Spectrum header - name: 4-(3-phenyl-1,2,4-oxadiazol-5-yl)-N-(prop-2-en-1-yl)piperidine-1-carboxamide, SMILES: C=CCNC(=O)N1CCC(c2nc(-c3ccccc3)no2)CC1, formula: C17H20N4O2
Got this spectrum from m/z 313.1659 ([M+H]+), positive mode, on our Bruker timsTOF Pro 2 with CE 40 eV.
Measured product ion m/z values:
{"peakList": {"77.0386": 8, "82.0655": 3, "84.0810": 17, "94.0654": 6, "110.0605": 6, "112.0762": 17, "119.0608": 2, "145.0402": 100}}
Ion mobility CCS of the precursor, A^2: 171.9
